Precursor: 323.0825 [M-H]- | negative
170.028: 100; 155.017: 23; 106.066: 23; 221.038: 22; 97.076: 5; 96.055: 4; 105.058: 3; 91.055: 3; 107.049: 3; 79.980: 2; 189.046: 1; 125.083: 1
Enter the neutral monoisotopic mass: 324.0892
Neutral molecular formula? C13H16N4O4S
Exercise: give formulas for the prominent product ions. 170.028 C7H8NO2S-, 155.017 C7H7O2S-, 96.055 C4H6N3-, 91.055 C7H7-
What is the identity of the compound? 3-{[(1-ethyl-1H-1,2,3-triazol-4-yl)methyl]sulfamoyl}-5-methylbenzoic acid
2D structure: CCn1cc(CNS(=O)(=O)c2cc(C)cc(C(=O)O)c2)nn1
Instrument: Bruker timsTOF Pro 2
Energy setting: 40 eV
Collision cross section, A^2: 180.6
